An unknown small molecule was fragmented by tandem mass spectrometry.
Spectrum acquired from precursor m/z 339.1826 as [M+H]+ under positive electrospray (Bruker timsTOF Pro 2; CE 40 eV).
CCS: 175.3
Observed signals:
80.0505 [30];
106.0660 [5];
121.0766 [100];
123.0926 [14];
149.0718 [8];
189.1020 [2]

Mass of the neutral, [M+H]+ basis: 339.1826 - 1.0073 = 338.1753 Da
Taking C19H22N4O2 from the 36 candidates at 10 ppm (+3.1 ppm error, RDBE 11).
Top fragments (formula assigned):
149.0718 C8H9N2O+, loss of C11H14N2O
123.0926 C7H11N2+, loss of C12H12N2O2
121.0766 C7H9N2+, loss of C12H14N2O2
106.0660 C7H8N+, loss of C12H15N3O2
80.0505 C5H6N+, loss of C14H17N3O2
Substructures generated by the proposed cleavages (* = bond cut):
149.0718 *C(=O)c1nc(C)c(C)nc1C
123.0926 *c1nc(C)c(C)nc1C
121.0766 *c1nc(C)c(C)nc1C
106.0660 *CN(*)c1ccccc1
Assigned: N,3,5,6-tetramethyl-N-(2-oxo-1-phenylpyrrolidin-3-yl)pyrazine-2-carboxamide / C19H22N4O2 / Cc1nc(C)c(C(=O)N(C)C2CCN(c3ccccc3)C2=O)nc1C
No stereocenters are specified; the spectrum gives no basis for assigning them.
